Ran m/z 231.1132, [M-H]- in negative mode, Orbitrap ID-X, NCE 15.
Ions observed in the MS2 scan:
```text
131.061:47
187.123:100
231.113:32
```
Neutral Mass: 232.1212
Candidate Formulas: C8H17ClN6 (+0.7 ppm), C13H16N2O2 (-3.0 ppm), C6H13FN8O (+3.6 ppm); 4 CHNOPSFCl formulas within 5 ppm
Formula: C13H16N2O2
Smiles: Cc1nc2ccccc2n1C(C(=O)O)C(C)C
Name: 3-methyl-2-(2-methyl-1H-1,3-benzodiazol-1-yl)butanoic acid
